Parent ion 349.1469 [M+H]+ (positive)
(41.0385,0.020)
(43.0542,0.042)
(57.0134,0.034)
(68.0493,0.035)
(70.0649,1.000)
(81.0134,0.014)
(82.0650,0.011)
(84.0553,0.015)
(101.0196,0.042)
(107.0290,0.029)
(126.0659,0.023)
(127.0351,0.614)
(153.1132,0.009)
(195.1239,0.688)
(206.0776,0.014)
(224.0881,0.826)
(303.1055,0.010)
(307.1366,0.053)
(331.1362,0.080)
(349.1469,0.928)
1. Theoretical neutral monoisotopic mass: 348.1398
2. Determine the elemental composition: C17H18F2N4O2
3. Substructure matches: amide; benzene ring; pyrrolidine; pyrazole; aryl fluoride
4. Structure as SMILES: CC(=O)Nc1cnn(C2CCN(C(=O)Cc3ccc(F)cc3F)C2)c1
5. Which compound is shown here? N-(1-{1-[2-(2,4-difluorophenyl)acetyl]pyrrolidin-3-yl}-1H-pyrazol-4-yl)acetamide
6. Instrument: Orbitrap ID-X, MSn scans merged into one pseudo-MS2
7. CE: merged NCE 20/30/40/60
